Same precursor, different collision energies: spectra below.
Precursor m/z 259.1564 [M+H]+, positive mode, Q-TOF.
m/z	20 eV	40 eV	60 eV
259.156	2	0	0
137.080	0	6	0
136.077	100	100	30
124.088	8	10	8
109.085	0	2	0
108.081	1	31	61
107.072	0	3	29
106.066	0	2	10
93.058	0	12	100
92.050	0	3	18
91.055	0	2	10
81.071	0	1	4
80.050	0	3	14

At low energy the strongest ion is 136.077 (C8H10NO+), but at high energy 93.058 (C6H7N+) outgrows it.
{"formula": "C14H18N4O", "smiles": "Cc1cc(C)c(CNc2ncc(C)c(C)n2)c(=O)[nH]1", "name": "3-{[(4,5-dimethylpyrimidin-2-yl)amino]methyl}-4,6-dimethyl-1,2-dihydropyridin-2-one"}
